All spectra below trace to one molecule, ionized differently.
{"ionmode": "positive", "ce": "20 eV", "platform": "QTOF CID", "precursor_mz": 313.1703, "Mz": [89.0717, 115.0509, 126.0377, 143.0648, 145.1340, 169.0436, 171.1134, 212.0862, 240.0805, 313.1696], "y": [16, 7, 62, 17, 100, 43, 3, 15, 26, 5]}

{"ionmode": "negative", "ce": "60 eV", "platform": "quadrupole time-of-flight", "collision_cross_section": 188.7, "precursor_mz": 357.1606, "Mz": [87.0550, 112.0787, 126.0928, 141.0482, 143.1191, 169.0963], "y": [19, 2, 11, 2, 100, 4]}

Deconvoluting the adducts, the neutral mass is 312.1630 from 313.1703 as [M+H]+, 312.1624 from 357.1606 as [M+HCOO]-.
- What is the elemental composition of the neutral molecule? C14H24N4O2S
- Fragment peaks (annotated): from the [M+H]+ precursor, 240.0805 C10H14N3O2S+; 169.0436 C7H9N2OS+; 145.1340 C7H17N2O+; 143.0648 C6H11N2S+; 126.0377 C6H8NS+
- Structure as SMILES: Cc1nc(C(C)NC(=O)NC(C)C(=O)NC(C)(C)C)cs1
- Putative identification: N-tert-butyl-2-({[1-(2-methyl-1,3-thiazol-4-yl)ethyl]carbamoyl}amino)propanamide
